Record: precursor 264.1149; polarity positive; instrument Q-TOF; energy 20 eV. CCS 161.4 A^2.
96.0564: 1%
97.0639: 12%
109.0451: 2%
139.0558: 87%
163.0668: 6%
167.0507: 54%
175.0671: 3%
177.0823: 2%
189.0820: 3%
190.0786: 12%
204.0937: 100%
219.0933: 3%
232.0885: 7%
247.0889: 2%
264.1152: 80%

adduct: [M+H]+
formula: C13H14FN3O2
diagnostic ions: 109.0451 = fluorobenzyl
smiles: c1(NC(C(=O)OC)c2ccc(F)cc2)cnn(C)c1
name: methyl 2-(4-fluorophenyl)-2-[(1-methyl-1H-pyrazol-4-yl)amino]acetate
